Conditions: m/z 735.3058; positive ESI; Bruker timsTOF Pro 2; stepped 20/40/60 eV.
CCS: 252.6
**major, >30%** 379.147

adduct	[2M+Na]+
neutral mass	356.1572
formula	C15H19F3N6O
